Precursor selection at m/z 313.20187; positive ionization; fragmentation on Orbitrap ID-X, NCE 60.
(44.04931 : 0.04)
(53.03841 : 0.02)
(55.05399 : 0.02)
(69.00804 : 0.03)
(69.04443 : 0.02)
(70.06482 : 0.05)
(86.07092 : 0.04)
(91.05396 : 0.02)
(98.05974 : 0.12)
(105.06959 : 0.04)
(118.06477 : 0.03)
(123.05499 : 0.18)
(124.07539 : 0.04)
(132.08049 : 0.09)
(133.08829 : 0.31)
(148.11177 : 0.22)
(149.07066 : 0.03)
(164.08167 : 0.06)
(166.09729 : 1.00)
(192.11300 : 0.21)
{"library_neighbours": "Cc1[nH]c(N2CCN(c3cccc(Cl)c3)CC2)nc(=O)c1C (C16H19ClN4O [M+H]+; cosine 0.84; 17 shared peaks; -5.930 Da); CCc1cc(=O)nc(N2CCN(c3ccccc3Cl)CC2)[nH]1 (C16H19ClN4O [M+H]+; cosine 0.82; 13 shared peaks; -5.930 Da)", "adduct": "[M+H]+", "candidate_formulas": "C8H22F2N10O (-0.1 ppm), C18H24N4O (-1.3 ppm), C10H26ClFN8 (-2.3 ppm), C17H28O5 (+2.9 ppm); 11 CHNOPSFCl formulas within 5 ppm", "formula": "C18H24N4O", "precursor_ion": "C18H25N4O+", "groups": "aniline nitrogen, benzene ring, piperazine, pyrimidine", "smiles": "Cc1ccc(C)c(N2CCN(c3nc(=O)c(C)c(C)[nH]3)CC2)c1"}
